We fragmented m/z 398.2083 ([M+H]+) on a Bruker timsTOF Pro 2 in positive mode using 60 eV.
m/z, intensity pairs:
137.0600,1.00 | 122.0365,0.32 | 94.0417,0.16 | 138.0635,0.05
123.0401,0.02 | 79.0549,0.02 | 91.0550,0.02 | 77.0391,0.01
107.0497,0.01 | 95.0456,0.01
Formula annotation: C22H27N3O4. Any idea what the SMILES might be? COc1cc(CNC(=O)c2ncoc2C2C3CNC2C3)ccc1OC1CCCC1.
